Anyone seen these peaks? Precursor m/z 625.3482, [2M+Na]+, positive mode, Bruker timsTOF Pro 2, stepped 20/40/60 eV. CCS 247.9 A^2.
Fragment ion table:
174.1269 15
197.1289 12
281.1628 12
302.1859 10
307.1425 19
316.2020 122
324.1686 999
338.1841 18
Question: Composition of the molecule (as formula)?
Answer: C17H23N3O2
Question: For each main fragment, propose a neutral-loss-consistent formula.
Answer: 324.1686 C17H23N3NaO2+
Question: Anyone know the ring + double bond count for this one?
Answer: 8
Question: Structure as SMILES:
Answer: NC(=O)NC1(C(=O)N2CCCC2CCc2ccccc2)CC1
